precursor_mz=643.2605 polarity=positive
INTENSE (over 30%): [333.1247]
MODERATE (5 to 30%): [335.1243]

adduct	[2M+Na]+
formula	C15H22N2O3S
instrument	Bruker timsTOF Pro 2
collision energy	stepped 20/40/60 eV
ccs	244.5
